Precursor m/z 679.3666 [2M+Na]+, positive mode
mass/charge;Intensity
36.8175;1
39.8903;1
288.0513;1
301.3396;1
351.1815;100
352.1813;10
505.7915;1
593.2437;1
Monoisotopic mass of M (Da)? 328.1899. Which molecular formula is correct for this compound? C18H24N4O2. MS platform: Bruker timsTOF Pro 2. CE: 20/40/60 eV combined. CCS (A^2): 267.7.
